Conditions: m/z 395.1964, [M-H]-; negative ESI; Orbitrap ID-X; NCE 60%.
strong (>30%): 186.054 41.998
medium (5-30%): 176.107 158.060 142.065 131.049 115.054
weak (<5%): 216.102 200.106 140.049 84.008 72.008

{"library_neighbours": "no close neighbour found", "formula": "C23H28N2O4", "smiles": "COC(=O)CNC(=O)C(Cc1ccccc1)NC(=O)c1ccc(C(C)(C)C)cc1", "name": "methyl N-((4-tert-butylphenyl)carbonyl)phenylalanylglycinate"}
